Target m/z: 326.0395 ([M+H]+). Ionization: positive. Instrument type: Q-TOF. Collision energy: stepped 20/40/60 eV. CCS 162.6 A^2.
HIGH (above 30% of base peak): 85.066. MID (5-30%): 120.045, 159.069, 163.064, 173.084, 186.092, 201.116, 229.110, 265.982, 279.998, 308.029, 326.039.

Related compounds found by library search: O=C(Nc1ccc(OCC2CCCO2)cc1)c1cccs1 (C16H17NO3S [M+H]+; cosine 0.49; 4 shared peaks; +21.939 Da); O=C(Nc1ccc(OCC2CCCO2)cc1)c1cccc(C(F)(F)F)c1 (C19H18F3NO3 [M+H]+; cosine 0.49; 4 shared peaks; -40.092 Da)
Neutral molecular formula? C14H16BrNO3
Main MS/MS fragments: 308.029 C14H15BrNO2+; 279.998 C12H11BrNO2+; 265.982 C11H9BrNO2+; 229.110 C14H15NO2+; 201.116 C13H15NO+; 186.092 C12H12NO+; 159.069 C10H9NO+; 85.066 C5H9O+
Losses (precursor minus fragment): H2O (water) to 308.029
What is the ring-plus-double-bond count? 7
Key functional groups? amide, benzene ring, aryl bromide
Title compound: 7-bromo-4-(2-methyloxolane-2-carbonyl)-3,4-dihydro-2H-1,4-benzoxazine
Any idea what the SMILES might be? C(=O)(N1CCOc2cc(Br)ccc21)C1(C)CCCO1
